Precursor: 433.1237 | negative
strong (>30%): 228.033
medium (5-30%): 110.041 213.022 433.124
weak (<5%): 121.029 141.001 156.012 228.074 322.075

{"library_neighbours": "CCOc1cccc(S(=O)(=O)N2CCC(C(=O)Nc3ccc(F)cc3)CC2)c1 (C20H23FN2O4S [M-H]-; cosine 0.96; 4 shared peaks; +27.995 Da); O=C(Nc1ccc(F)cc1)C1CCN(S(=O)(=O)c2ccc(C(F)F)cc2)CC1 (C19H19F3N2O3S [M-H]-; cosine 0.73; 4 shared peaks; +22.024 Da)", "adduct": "[M-H]-", "neutral_mass": "434.1312", "formula": "C21H23FN2O5S", "groups": "ester; amide; sulfonamide; benzene ring; piperidine; aryl fluoride", "smiles": "CCOC(=O)c1cccc(S(=O)(=O)N2CCC(C(=O)Nc3ccc(F)cc3)CC2)c1", "instrument": "Orbitrap ID-X", "collision_energy": "NCE 30%"}
